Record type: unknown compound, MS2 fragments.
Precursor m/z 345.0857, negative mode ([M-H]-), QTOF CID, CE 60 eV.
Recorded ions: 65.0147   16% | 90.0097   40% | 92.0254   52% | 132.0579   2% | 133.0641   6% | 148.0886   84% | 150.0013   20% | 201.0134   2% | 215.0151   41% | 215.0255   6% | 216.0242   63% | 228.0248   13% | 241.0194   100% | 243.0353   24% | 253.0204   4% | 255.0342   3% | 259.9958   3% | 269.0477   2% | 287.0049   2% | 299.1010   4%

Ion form [M-H]-; neutral M computed as 345.0857 + 1.0073 = 346.0930.
Tolerance 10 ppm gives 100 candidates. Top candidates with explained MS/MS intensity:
C11H13F3N8S -1.8 ppm, 99%
C10H16Cl2N10 -1.9 ppm, 98%
C16H18N4OS2 +2.2 ppm, 97%
C13H11FN8O3 -2.4 ppm, 98%
Fragment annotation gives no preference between C16H18N4OS2 and C11H13F3N8S; C16H18N4OS2 is the formula (+2.2 ppm, RDBE 10).
Here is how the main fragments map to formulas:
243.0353 C11H7N4OS-, loss of C5H10S
241.0194 C11H5N4OS-, loss of C5H12S
228.0248 C11H6N3OS-, loss of C5H11NS
215.0151 C10H5N3OS-, loss of C6H12NS
65.0147 C3HN2-, loss of C13H16N2OS2
Candidate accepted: CC(C)(C)n1cc(-c2nc3sc4c(c3c(=O)[nH]2)CCSC4)cn1, C16H18N4OS2.
